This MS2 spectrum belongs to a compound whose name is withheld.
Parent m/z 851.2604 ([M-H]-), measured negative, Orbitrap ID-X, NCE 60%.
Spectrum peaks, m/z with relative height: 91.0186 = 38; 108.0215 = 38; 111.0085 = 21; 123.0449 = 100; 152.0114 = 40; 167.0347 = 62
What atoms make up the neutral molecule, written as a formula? C39H48O21
What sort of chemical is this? Tannins / Hydrolyzable tannins
Suggested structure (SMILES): OC1C(O)C(CO)OC(OC2OC=C(C(=O)OC)C(CC(=O)OCCc3ccc(O)cc3)C2=CCOC(=O)c2ccc(OC3OC(CO)C(O)C(O)C3O)c(OC)c2)C1O
